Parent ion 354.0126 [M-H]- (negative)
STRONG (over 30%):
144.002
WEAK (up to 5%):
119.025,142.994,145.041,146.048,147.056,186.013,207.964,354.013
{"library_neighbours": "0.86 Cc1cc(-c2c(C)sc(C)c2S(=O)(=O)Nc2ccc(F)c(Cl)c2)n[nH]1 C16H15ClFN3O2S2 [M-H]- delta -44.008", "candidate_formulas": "C12H5ClF3N7O (+0.7 ppm), C14H11ClFN3O3S (+1.4 ppm), C12H16ClFNO4PS (-3.2 ppm), C17H7ClF5N (+3.3 ppm), C14H5F4N3O4 (-4.9 ppm); 69 CHNOPSFCl formulas within 5 ppm", "formula": "C14H11ClFN3O3S", "precursor_ion": "C14H10ClFN3O3S-", "smiles": "Cc1oc(-c2ccn[nH]2)cc1S(=O)(=O)Nc1ccc(F)c(Cl)c1", "name": "N-(3-CHLORO-4-FLUOROPHENYL)-2-METHYL-5-(1H-PYRAZOL-5-YL)FURAN-3-SULFONAMIDE", "instrument": "Orbitrap ID-X", "collision_energy": "NCE 45"}
